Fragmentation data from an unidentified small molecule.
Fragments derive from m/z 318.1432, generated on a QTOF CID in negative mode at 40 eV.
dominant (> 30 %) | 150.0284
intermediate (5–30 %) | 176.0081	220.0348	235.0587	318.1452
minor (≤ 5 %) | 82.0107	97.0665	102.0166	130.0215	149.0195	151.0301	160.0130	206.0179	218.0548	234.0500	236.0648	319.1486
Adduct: [M-H]-
Formula: C14H20F3N3O2
Smiles: CCC(OC1CCCCC1)C(=O)Nc1cc(C(F)(F)F)n[nH]1
